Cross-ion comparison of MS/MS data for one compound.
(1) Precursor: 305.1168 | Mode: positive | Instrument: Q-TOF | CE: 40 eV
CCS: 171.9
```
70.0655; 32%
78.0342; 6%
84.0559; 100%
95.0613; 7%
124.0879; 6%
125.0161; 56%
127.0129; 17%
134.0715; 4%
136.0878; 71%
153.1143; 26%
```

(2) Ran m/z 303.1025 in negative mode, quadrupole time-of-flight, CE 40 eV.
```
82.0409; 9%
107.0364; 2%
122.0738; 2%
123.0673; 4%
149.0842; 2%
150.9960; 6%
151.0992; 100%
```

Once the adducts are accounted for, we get 304.1095 from 305.1168 as [M+H]+, 304.1098 from 303.1025 as [M-H]-.
Q: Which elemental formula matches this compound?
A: C15H17ClN4O
Q: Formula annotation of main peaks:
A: from the [M+H]+ precursor, 153.1143 C7H13N4+; 136.0878 C7H10N3+; 125.0161 C7H6Cl+; 84.0559 C3H6N3+; 70.0655 C4H8N+
Q: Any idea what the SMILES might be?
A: Cc1nc(C2CCCN2C(=O)Cc2ccc(Cl)cc2)n[nH]1
